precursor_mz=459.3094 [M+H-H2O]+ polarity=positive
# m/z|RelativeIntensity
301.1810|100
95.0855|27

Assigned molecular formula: C28H44O6. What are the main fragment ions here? 301.1810 C19H25O3+, 95.0855 C7H11+. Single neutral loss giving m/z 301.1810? C9H18O2. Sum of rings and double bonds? 7. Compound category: Bile acids, alcohols and derivatives. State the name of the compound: Ergosta-7,24(28)-dien-6-one, 2,3,14,20,22-pentahydroxy-, (2beta,3beta,5beta,22R)-. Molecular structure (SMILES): C=C(CC(O)C(C)(O)C1CCC2(O)C3=CC(=O)C4CC(O)C(O)CC4(C)C3CCC12C)C(C)C. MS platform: Orbitrap ID-X. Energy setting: NCE 20/30/60 merged.
